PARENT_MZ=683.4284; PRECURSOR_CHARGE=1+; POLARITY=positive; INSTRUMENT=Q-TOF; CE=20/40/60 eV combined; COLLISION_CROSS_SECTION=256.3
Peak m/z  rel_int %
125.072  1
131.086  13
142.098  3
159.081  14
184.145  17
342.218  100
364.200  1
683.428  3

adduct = [2M+H]+
neutral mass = 341.2103
formula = C20H27N3O2
fragments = 342.218 C20H28N3O2+, 184.145 C9H18N3O+, 159.081 C11H11O+
groups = amide, urea, benzene ring, piperidine
smiles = CC(C)N1C(=O)NC2CN(C(=O)c3ccccc3C3(C)CC3)CCC21
